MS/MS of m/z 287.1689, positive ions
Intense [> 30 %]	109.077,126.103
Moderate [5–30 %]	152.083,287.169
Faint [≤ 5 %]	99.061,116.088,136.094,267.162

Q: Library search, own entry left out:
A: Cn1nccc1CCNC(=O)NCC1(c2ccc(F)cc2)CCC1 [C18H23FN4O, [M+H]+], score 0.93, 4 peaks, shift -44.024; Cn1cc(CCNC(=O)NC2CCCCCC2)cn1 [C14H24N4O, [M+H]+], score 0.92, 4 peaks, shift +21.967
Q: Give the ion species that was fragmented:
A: [M+H]+
Q: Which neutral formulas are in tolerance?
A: C10H21F3N4O2 (-0.1 ppm), C15H24ClFN2 (+1.5 ppm), C13H20F2N4O (+3.9 ppm); 12 CHNOPSFCl formulas within 10 ppm
Q: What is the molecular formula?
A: C13H20F2N4O
Q: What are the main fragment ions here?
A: 267.162 C13H20FN4O+; 152.083 C7H10N3O+; 126.103 C6H12N3+
Q: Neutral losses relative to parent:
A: FH (hydrogen fluoride) to 267.162
Q: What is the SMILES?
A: n1cc(CCNC(=O)NC2CCC(F)(F)CC2)cn1C
Q: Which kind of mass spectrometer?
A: Bruker timsTOF Pro 2
Q: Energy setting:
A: 20 eV
